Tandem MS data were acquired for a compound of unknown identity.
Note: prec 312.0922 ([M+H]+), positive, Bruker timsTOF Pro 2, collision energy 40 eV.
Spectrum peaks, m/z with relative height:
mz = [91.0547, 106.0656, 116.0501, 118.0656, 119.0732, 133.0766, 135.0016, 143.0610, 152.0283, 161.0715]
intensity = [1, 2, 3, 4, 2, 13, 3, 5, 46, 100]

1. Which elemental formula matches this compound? C15H13N5OS
2. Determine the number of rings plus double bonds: 12
3. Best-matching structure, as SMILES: s1ccc2c(NC(C)c3ccc4[nH]c(=O)[nH]c4c3)ncnc12
